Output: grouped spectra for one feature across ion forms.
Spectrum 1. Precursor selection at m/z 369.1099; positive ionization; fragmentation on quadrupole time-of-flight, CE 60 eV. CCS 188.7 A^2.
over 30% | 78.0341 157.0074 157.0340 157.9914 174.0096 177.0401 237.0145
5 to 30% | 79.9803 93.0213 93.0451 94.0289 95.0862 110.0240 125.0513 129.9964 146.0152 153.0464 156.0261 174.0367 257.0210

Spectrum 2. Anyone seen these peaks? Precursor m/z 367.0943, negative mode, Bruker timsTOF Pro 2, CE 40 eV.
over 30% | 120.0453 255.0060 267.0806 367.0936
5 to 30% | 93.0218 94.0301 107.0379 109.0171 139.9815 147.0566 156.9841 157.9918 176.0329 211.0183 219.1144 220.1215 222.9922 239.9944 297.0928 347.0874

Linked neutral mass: 368.1026 from 369.1099 as [M+H]+, 368.1016 from 367.0943 as [M-H]-
Question: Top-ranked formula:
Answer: C14H19F3N2O4S
Question: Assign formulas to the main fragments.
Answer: from the [M-H]- precursor, 347.0874 C14H17F2N2O4S-, 267.0806 C12H15N2O3S-, 255.0060 C7H6F3N2O3S-, 157.9918 C5H4NO3S-, 156.9841 C5H3NO3S-
Question: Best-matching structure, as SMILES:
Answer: O=S(=O)(NC1CCC(CO)CC1)c1ccc(OCC(F)(F)F)nc1
